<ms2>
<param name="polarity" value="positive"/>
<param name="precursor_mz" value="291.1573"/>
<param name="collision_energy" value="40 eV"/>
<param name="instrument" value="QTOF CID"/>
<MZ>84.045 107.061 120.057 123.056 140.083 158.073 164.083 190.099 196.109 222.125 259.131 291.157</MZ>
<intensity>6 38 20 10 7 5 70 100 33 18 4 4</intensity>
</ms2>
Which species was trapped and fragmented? [M+H]+. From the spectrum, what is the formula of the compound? C13H18N6O2. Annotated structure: COc1cc(C)nc(N2CC(OC)CC2c2ncn[nH]2)n1.
